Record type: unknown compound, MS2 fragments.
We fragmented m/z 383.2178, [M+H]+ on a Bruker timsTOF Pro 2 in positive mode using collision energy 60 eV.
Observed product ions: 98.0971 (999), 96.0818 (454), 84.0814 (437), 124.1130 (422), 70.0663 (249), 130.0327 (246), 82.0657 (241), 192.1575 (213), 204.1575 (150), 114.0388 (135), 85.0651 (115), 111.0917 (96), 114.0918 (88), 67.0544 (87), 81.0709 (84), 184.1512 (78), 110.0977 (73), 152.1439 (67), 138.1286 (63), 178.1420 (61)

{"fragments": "98.0971 C6H12N+, 96.0818 C6H10N+, 84.0814 C5H10N+", "diagnostic_ions": "84.0814 = tetrahydropyridinium (piperidine type)", "formula": "C17H32F2N2O3S", "rdbe": "2", "smiles": "CCC(F)(F)C(C)(C)CNC1CCN(S(=O)(=O)C2CCOCC2)CC1", "name": "N-(3,3-difluoro-2,2-dimethylpentyl)-1-(oxane-4-sulfonyl)piperidin-4-amine"}
